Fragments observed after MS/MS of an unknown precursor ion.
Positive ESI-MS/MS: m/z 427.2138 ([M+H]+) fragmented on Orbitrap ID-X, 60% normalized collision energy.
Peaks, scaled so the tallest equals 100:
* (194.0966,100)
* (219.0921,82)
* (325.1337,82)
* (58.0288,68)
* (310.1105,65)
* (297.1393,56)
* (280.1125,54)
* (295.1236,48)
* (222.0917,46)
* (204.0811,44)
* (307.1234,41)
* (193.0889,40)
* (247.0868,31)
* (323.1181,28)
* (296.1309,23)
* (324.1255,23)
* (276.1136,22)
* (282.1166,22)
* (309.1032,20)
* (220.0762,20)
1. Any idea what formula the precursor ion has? C26H27N4O2+
2. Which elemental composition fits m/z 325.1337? C22H17N2O+
3. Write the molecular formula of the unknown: C26H26N4O2
4. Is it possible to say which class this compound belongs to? Indoles and derivatives / Indolecarboxylic acids and derivatives
5. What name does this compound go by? MEK inhibitor
6. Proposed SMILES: CNC(=O)c1ccc2c(C(=Nc3cccc(CN(C)C)c3)c3ccccc3)c(O)[nH]c2c1
